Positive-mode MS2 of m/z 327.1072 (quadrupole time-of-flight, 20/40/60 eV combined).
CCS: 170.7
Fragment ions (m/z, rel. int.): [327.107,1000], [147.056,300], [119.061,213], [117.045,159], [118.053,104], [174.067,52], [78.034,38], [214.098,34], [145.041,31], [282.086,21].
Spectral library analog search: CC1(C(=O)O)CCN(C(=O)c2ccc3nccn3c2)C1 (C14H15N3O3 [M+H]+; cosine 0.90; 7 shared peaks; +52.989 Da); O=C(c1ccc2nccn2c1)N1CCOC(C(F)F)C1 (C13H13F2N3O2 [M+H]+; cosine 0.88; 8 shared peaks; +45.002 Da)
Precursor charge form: [M+H]+
Monoisotopic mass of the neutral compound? 326.0991
Formula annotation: C14H13F3N4O2
Major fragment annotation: 214.098 C12H12N3O+, 174.067 C9H8N3O+, 147.056 C8H7N2O+, 119.061 C7H7N2+, 118.053 C7H6N2+, 117.045 C7H5N2+
What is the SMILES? C1C(C(F)(F)F)C(C(N)=O)CN1C(=O)c1ccc2nccn2c1
